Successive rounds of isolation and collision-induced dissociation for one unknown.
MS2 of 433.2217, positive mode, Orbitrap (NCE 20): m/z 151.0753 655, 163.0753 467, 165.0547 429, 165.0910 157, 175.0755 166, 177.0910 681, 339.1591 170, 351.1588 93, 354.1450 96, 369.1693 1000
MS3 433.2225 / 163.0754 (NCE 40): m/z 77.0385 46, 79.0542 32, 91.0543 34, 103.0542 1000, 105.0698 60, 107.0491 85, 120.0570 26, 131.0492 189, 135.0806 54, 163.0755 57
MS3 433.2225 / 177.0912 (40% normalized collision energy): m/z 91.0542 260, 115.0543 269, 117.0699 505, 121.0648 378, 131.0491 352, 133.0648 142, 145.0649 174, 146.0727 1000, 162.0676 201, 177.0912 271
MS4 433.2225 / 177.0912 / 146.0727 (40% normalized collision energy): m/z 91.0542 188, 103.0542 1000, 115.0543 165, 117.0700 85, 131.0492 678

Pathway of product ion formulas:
C24H33O7+, minus C14H22O5 gives C10H11O2+
C24H33O7+, minus C13H20O5 gives C11H13O2+, minus CH3O gives C10H10O+
adduct	[M+H]+
formula	C24H32O7
np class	Shikimates and Phenylpropanoids > Lignans > Dibenzylbutane lignans
smiles	COCC(Cc1ccc(OC)c(OC)c1)C(COC)Cc1cc(OC)c2c(c1)OCO2
name	Niranthin
main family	Phyllanthaceae
